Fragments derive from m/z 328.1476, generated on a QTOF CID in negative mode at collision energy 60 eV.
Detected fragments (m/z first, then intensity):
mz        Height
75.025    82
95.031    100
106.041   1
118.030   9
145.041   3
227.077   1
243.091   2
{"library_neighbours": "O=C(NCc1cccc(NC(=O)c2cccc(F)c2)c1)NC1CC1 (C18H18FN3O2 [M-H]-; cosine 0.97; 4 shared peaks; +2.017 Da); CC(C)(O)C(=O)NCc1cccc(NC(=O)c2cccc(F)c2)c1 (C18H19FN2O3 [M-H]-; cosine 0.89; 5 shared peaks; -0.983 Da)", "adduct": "[M-H]-", "neutral_mass": "329.1540", "formula": "C18H20FN3O2", "precursor_ion": "C18H19FN3O2-", "fragments": "145.041 C8H5N2O-; 95.031 C6H4F-", "smiles": "CC(C)NC(=O)NCc1cccc(NC(=O)c2cccc(F)c2)c1"}
